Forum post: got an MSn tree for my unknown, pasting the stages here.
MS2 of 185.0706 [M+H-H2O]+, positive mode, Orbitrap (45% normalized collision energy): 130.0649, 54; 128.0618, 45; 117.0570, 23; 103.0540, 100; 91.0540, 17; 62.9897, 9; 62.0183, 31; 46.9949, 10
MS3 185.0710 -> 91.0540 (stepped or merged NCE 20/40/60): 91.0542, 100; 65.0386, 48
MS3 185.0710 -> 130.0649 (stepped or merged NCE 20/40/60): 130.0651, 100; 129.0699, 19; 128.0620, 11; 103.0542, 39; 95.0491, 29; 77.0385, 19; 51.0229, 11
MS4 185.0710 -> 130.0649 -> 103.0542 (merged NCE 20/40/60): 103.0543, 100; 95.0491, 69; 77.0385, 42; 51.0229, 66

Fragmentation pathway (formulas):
C11H9N2O+ -(C4H2N2O)-> C7H7+
C11H9N2O+ -(C2HNO)-> C9H8N+ -(CHN)-> C8H7+
1. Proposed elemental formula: C11H10N2O2
2. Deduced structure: Cc1ccccc1-c1cc(C(=O)O)[nH]n1
